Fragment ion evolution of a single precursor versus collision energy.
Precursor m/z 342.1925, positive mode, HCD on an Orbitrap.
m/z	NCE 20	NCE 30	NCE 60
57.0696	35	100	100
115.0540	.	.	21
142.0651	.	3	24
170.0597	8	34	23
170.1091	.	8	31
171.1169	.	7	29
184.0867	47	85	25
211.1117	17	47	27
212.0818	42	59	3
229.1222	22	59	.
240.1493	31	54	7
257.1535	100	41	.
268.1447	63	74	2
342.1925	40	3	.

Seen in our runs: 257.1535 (C17H21O2+) tops the low-energy scan, 57.0696 (C4H9+) tops the high-energy scan.
- Identify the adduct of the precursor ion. [M+H]+
- Peak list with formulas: 257.1535 C17H21O2+, 229.1222 C15H17O2+, 211.1117 C15H15O+, 184.0867 C11H10N3+, 115.0540 C9H7+, 57.0696 C4H9+
- Assigned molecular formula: C18H23N5O2
- Compound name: ethyl 7-(4-tert-butylphenyl)-5-methyl-4,7-dihydrotetraazolo[1,5-a]pyrimidine-6-carboxylate
- Structure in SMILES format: c1cc(C(C)(C)C)ccc1C1C(C(=O)OCC)=C(C)Nc2nnnn21
